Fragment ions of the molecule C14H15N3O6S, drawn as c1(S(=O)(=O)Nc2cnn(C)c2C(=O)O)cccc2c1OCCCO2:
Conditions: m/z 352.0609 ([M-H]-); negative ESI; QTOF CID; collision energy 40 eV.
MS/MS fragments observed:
123.0085:100 248.0142:94[C10H6N3O3S-] 149.0608:72[C9H9O2-] 213.0229:54[C9H9O4S-] 308.0723:34[C13H14N3O4S-] 267.0331:29 150.0574:25 250.0290:12[C10H8N3O3S-] 170.9755:10[C6H3O4S-] 95.0144:7 108.0219:6[C4H2N3O-]
CCS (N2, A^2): 170.0
